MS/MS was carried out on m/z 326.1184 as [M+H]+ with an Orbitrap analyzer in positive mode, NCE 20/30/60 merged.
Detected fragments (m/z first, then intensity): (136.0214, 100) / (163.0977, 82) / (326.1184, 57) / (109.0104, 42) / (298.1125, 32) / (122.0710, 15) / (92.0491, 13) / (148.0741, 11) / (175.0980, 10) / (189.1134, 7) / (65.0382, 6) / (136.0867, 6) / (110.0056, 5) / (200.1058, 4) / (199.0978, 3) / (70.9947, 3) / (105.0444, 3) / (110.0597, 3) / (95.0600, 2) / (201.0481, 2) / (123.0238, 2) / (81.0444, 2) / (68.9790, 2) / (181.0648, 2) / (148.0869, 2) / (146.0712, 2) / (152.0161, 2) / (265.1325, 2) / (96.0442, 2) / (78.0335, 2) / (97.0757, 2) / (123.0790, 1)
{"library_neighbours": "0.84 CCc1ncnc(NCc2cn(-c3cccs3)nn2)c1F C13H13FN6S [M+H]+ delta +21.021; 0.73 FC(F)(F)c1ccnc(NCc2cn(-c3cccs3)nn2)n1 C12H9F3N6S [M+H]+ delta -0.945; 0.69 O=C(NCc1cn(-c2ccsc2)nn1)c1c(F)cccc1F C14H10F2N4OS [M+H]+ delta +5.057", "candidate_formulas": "C15H15N7S (+0.5 ppm), C19H16FNO3 (-0.9 ppm), C13H17FN5O2P (+2.3 ppm), C14H25ClFNS2 (+3.2 ppm), C13H22Cl2FN3O (-3.9 ppm); 28 CHNOPSFCl formulas within 5 ppm", "formula": "C15H15N7S", "fragments": "175.0980 C9H11N4+, 163.0977 C8H11N4+, 148.0741 C7H8N4+", "smiles": "Cc1cc(NCc2cn(-c3cccs3)nn2)n2nc(C)cc2n1"}
